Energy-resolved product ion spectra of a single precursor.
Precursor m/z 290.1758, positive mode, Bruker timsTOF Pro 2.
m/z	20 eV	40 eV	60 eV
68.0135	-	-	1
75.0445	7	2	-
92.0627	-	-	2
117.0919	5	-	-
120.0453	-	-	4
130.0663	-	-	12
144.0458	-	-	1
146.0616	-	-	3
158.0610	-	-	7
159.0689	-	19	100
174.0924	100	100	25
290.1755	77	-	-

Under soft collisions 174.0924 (C11H12NO+) leads; under hard collisions 159.0689 (C10H9NO+) leads.
1. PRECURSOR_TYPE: [M+H]+
2. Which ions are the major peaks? 174.0924 C11H12NO+; 159.0689 C10H9NO+; 130.0663 C9H8N+
3. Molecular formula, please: C17H23NO3
4. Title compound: 1-[(2-ethylquinolin-4-yl)oxy]-3-(propan-2-yloxy)propan-2-ol
5. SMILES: CCc1cc(OCC(O)COC(C)C)c2ccccc2n1
